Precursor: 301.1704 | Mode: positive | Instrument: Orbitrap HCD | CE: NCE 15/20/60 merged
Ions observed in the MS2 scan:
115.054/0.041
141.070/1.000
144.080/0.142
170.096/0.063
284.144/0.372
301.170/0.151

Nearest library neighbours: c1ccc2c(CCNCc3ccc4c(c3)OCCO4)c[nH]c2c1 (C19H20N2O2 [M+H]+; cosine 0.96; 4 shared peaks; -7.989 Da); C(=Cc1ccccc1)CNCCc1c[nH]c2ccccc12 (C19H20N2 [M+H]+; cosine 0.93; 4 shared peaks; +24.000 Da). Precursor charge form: [M+H]+. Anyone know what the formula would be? C21H20N2. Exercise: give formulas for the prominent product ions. 284.144 C21H18N+, 144.080 C10H10N+, 141.070 C11H9+. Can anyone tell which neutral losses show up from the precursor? H3N (ammonia) to 284.144. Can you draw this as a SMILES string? c1ccc2c(CNCCc3c[nH]c4ccccc34)cccc2c1.
